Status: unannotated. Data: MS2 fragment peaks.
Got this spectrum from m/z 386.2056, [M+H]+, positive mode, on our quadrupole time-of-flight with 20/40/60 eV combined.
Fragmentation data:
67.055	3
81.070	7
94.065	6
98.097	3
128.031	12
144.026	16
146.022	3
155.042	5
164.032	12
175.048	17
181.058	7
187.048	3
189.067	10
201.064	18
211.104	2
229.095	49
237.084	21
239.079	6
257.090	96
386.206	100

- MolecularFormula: C19H26F3N3O2
- Deduced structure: c1ccnc(N2CCCC(C(=O)NC3CCCCC3OC)C2)c1C(F)(F)F
